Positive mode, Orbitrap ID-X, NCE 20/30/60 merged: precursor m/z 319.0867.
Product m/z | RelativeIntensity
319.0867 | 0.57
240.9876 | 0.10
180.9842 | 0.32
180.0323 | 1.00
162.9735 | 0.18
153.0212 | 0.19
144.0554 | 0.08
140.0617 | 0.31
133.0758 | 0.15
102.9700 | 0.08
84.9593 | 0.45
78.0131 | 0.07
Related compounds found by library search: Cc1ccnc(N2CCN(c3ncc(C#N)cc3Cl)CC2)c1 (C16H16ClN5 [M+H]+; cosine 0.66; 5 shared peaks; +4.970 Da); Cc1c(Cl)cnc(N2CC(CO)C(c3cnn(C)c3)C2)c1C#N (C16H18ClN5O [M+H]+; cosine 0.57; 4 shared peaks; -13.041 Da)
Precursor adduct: [M+H]+
Formula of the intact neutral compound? C14H12ClFN6
Annotate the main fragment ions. 180.0323 C8H7ClN3+
double_bond_equivalents: 11
What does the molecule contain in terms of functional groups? nitrile; pyridine; piperazine; pyrimidine; aryl fluoride; aryl chloride
Can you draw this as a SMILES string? N#Cc1cnc(N2CCN(c3ncc(F)cn3)CC2)c(Cl)c1
